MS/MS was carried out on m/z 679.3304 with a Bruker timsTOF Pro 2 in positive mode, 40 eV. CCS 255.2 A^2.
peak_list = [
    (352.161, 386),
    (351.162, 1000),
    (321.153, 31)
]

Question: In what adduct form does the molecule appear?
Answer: [2M+Na]+
Question: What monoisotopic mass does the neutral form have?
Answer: 328.1699
Question: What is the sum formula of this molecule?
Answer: C18H21FN4O
